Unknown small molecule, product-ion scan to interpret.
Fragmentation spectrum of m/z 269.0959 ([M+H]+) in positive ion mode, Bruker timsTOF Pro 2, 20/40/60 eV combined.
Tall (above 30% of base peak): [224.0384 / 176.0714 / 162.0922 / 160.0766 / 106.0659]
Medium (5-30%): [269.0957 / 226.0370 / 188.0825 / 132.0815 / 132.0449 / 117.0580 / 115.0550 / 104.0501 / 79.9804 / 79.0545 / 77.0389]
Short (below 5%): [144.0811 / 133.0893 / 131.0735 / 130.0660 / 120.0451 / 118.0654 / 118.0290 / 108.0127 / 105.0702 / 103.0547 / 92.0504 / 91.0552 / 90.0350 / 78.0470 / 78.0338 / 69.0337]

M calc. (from [M+H]+): 269.0959 - 1.0073 = 268.0886 Da
Accurate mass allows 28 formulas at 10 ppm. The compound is C12H16N2O3S (+1.7 ppm, 6 rings plus double bonds).
The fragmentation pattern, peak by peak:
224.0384 C10H10NO3S+, loss of dimethylamine or ethylamine (C2H7N)
162.0922 C10H12NO+, loss of C2H5NO2S
160.0766 C10H10NO+, loss of C2H7NO2S
117.0580 C8H7N+, loss of C4H10NO3S
106.0659 C7H8N+, loss of C5H9NO3S
104.0501 C7H6N+, loss of C5H11NO3S
77.0389 C6H5+, loss of C6H12N2O3S; phenyl
Annotation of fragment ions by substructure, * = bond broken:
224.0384 *S(=O)(=O)c1ccc(N2CCCC2=O)cc1
162.0922 *c1ccc(N2CCCC2=O)cc1
160.0766 *c1ccc(N2CCCC2=O)cc1
77.0389 *c1ccc(*)cc1
We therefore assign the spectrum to CCNS(=O)(=O)c1ccc(N2CCCC2=O)cc1, a compound of formula C12H16N2O3S.
